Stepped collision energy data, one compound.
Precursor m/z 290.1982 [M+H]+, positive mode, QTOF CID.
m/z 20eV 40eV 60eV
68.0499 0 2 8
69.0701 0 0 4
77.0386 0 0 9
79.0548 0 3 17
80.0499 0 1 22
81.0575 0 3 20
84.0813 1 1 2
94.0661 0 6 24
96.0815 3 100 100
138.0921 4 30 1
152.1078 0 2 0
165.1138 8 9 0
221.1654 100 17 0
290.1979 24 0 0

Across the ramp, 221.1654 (C13H21N2O+) is the base peak at the low end and 96.0815 (C6H10N+) at the high end.
Major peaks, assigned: 221.1654 C13H21N2O+; 138.0921 C8H12NO+; 96.0815 C6H10N+; 94.0661 C6H8N+; 81.0575 C5H7N+; 80.0499 C5H6N+; 79.0548 C6H7+. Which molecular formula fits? C15H23N5O. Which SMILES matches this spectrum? CC(C)(C)c1cnc(CN2CCCC2Cn2cncn2)o1. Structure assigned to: 1-({1-[(5-tert-butyl-1,3-oxazol-2-yl)methyl]pyrrolidin-2-yl}methyl)-1H-1,2,4-triazole.
